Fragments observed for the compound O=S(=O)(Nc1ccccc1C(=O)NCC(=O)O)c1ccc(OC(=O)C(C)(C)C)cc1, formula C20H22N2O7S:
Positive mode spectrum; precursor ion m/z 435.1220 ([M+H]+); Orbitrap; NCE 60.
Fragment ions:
ABUNDANT: 57.070 | LESS ABUNDANT: 212.071; 211.063; 137.047; 120.044 | LOW ABUNDANCE: 184.076; 156.995; 119.036; 92.049
